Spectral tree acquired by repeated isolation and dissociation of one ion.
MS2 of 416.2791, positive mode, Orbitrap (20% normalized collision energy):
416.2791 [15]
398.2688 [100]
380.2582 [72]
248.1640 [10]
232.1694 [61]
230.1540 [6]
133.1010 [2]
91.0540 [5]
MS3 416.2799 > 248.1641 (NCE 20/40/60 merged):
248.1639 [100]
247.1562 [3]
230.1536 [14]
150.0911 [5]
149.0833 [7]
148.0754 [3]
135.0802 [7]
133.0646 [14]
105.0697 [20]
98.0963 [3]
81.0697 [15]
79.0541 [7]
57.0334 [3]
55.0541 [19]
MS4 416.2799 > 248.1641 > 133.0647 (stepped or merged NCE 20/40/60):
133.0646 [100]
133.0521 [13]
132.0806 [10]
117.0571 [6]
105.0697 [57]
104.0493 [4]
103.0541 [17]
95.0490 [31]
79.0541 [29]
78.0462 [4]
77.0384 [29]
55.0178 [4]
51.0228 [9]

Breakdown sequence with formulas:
C25H38NO4+ -(C10H16O2)-> C15H22NO2+ -(C6H13NO)-> C9H9O+
ADDUCT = [M+H]+
FORMULA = C25H37NO4
SMILES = OCc1cc(C(O)CNCCCCCCOCCCCc2ccccc2)ccc1O
NAME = salmeterol
